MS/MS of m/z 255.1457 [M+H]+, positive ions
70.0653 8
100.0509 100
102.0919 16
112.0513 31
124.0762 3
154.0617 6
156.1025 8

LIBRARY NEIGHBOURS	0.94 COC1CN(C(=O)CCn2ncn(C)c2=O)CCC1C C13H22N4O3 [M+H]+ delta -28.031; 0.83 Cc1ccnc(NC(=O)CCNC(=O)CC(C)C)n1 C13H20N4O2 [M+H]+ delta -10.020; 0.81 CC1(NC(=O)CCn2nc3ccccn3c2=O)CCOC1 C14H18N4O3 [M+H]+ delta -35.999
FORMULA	C11H18N4O3
FRAGMENTS	156.1025 C8H14NO2+; 154.0617 C6H8N3O2+; 124.0762 C7H10NO+; 112.0513 C4H6N3O+; 102.0919 C5H12NO+; 100.0509 C3H6N3O+; 70.0653 C4H8N+
SMILES	n1(C)cnn(CCC(=O)N2CCC(OC)C2)c1=O
INSTRUMENT	Bruker timsTOF Pro 2
COLLISION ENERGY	40 eV
CCS	155.8
